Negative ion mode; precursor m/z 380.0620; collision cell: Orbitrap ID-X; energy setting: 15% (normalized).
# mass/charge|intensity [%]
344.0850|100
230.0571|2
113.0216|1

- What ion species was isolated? [M+Cl]-
- Formula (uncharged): C17H13F2N3O3
- SMILES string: CCOC(=O)c1cnn2ccc(NC(=O)c3c(F)cccc3F)cc12
